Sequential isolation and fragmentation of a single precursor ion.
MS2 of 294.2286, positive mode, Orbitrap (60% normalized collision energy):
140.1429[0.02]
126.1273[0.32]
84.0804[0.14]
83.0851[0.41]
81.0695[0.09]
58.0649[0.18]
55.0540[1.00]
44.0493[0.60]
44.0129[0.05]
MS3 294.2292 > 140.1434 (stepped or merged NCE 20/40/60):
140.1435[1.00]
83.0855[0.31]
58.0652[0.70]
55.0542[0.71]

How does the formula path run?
C15H28N5O+ -(C6H10N4O)-> C9H18N+
1. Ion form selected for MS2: [M+H]+
2. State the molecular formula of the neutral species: C15H27N5O
3. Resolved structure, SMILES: CCN(C(=O)Cn1nnnc1C(C)(C)C)C1CCCCC1
